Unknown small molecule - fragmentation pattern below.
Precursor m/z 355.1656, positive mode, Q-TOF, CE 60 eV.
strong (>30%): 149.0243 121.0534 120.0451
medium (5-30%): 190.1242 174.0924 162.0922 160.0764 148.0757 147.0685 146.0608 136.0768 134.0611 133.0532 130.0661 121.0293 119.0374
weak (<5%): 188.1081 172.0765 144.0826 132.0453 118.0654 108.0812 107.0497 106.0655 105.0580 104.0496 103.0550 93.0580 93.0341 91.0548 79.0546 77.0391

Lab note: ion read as [M+H]+, so M = 355.1656 - 1.0073 = 354.1583 Da.
My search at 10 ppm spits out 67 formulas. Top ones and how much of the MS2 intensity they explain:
C13H22N8O2S -0.9 ppm, 100%
C20H22N2O4 +1.0 ppm, 98%
C15H23ClN6O2 +3.5 ppm, 100%
C14H23N6O3P +3.9 ppm, 100%
C13H19FN8O3 +5.4 ppm, 100%
Tie-break: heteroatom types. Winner C20H22N2O4 (+1.0 ppm, RDBE 11); runner-up C13H22N8O2S needs more element kinds.
So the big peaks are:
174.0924 C11H12NO+, loss of C9H11NO3
162.0922 C10H12NO+, loss of C10H11NO3
149.0243 C8H5O3+, loss of C12H18N2O
136.0768 C8H10NO+, loss of C12H13NO3
134.0611 C8H8NO+, loss of C12H15NO3
121.0534 C7H7NO+, loss of C13H16NO3
120.0451 C7H6NO+, loss of C13H17NO3
Assigned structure COc1ccccc1N1CCC(NC(=O)c2cccc3c2OCO3)CC1; molecular formula C20H22N2O4.
